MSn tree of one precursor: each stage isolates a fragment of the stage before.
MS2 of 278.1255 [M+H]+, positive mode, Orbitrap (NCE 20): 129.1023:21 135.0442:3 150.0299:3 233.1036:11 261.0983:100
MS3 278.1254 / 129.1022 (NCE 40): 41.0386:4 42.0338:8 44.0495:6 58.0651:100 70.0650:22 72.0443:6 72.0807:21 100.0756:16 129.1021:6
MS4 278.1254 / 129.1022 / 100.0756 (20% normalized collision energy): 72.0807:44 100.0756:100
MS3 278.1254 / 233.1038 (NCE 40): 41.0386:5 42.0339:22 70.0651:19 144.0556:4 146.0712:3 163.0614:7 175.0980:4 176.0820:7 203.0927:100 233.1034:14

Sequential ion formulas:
C12H16N5O3+, minus C6H3N3O2 gives C6H13N2O+, minus CH3N gives C5H10NO+
C12H16N5O3+, minus CH3NO gives C11H13N4O2+
1. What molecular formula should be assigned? C12H15N5O3
2. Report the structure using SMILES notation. CC1CN(C(=O)c2nccnc2C(N)=O)CC(=O)N1C
